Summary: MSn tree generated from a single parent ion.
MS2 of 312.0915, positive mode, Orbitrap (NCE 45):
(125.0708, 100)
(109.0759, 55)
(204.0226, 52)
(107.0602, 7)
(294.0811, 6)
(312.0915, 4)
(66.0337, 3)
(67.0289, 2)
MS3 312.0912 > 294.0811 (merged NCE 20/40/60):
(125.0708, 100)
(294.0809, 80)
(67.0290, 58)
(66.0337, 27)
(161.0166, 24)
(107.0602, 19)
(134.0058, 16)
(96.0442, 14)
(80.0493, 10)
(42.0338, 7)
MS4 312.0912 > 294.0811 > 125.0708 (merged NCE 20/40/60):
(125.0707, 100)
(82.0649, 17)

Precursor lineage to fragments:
C15H14N5OS+ -(H2O)-> C15H12N5S+
Fragmented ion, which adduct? [M+H]+
Which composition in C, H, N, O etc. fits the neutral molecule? C15H13N5OS
Enter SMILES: Cc1cc(C)nc(C(=O)Nc2nc(-c3ccccn3)cs2)n1
